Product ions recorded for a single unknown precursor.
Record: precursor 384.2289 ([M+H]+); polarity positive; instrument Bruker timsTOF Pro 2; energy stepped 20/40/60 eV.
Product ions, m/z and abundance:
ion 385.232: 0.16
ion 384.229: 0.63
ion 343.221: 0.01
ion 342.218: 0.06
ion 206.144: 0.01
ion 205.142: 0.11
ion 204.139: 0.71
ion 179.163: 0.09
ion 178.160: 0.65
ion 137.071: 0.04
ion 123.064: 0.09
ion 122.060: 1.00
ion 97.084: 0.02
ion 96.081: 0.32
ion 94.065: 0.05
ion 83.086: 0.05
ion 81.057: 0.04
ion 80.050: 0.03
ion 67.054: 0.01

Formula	C22H29N3O3
Smiles	COc1cc(NC(=O)c2cc(C)n(C3CCCCC3)c2C)ccc1NC(C)=O
